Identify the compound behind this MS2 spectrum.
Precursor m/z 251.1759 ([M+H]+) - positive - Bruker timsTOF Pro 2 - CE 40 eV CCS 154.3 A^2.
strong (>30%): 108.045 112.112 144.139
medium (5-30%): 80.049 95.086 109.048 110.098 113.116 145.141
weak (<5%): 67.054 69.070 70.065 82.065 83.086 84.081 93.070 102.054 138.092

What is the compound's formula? C14H22N2O2. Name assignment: 3-(methoxymethyl)-1-(3-methyl-1H-pyrrole-2-carbonyl)azepane. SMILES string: COCC1CCCCN(C(=O)c2[nH]ccc2C)C1.
